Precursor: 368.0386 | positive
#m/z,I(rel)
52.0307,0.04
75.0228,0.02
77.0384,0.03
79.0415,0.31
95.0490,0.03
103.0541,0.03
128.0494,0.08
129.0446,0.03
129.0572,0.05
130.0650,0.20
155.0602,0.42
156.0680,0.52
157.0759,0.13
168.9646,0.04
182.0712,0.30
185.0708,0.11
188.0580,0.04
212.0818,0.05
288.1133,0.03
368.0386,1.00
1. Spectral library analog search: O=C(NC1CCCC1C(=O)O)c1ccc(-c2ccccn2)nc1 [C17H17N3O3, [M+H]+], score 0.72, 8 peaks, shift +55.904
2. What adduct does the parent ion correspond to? [M+H]+
3. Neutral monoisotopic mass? 367.0320
4. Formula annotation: C18H14BrN3O
5. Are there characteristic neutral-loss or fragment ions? 77.0384 = phenyl
6. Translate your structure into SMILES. O=C(NCc1ccccc1Br)c1ccc(-c2cccnc2)nc1
7. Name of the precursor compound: N-[(2-BROMOPHENYL)METHYL]-[2,3'-BIPYRIDINE]-5-CARBOXAMIDE
8. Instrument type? Orbitrap ID-X, MSn scans merged into one pseudo-MS2
9. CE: stepped or merged NCE 20/40/60
